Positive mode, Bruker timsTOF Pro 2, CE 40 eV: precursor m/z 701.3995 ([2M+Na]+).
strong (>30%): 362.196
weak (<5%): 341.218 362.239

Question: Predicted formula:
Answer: C19H25N5O
